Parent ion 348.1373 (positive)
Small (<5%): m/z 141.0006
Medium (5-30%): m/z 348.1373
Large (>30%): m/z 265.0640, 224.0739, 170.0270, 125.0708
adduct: [M+H]+
neutral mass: 347.1304
formula: C17H21N3O3S
fragments: 224.0739 C11H14NO2S+, 170.0270 C7H8NO2S+, 125.0708 C6H9N2O+
rdbe: 9
smiles: Cc1cc(OC2CCN(S(=O)(=O)c3ccccc3)CC2)nc(C)n1
instrument: Orbitrap ID-X
collision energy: 20% (normalized)
